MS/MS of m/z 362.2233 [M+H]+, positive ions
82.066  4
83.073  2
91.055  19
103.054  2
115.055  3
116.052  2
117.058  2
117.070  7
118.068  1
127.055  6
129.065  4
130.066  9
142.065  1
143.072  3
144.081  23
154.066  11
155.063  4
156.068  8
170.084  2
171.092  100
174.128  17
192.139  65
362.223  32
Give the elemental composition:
C23H27N3O
Q: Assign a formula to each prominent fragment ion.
192.139 C12H18NO+; 171.092 C11H11N2+; 144.081 C10H10N+
Candidate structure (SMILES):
Cc1cccc(-c2[nH]ncc2CN2CCCC(CO)(c3ccccc3)C2)c1
Instrument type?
Bruker timsTOF Pro 2
Energy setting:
stepped 20/40/60 eV
Collision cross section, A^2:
185.8
